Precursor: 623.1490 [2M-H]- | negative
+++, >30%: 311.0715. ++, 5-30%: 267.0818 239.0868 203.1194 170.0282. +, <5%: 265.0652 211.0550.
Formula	C13H16N2O5S
Precursor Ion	C26H31N4O10S2-
Fragments	170.0282 C7H8NO2S-
Smiles	c1c(C(=O)N2CCCC2C(=O)O)ccc(S(N)(=O)=O)c1C
Instrument	Bruker timsTOF Pro 2
Collision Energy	40 eV
Ccs	223.3
